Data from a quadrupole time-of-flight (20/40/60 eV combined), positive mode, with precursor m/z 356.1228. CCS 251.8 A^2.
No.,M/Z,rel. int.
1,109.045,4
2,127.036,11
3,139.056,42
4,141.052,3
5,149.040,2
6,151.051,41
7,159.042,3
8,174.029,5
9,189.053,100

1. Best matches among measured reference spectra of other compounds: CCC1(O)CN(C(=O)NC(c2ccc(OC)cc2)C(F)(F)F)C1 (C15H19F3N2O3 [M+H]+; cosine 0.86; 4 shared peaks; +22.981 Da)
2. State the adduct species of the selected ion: [M+H]+
3. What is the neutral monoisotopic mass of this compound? 355.1144
4. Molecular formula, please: C16H16F3N3O3
5. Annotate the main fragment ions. 189.053 C9H8F3O+, 151.051 C7H7N2O2+, 139.056 C8H8FO+
6. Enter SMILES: N(C(=O)c1cc2n(n1)CCCO2)C(c1ccc(OC)c(F)c1)C(F)F
7. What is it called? N-[2,2-difluoro-1-(3-fluoro-4-methoxyphenyl)ethyl]-5H,6H,7H-pyrazolo[3,2-b][1,3]oxazine-2-carboxamide
